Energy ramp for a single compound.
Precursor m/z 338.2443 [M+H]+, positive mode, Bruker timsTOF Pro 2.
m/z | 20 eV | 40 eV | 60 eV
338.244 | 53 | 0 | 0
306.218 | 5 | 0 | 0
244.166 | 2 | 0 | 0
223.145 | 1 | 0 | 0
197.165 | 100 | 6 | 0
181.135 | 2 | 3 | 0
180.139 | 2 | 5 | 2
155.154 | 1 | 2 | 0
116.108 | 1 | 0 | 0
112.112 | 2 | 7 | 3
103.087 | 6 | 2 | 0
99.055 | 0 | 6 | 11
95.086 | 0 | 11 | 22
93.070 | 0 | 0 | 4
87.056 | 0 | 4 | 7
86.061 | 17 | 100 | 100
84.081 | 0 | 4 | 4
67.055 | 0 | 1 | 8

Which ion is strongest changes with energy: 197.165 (C11H21N2O+) at the low end, 86.061 (C4H8NO+) at the high end.
Fragmentation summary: 197.165 C11H21N2O+, 99.055 C4H7N2O+, 95.086 C7H11+, 86.061 C4H8NO+
What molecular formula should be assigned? C18H31N3O3
Proposed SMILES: COC1CCCC1NC(=O)N1CCN(C(C)=O)C2(CCCCC2)C1
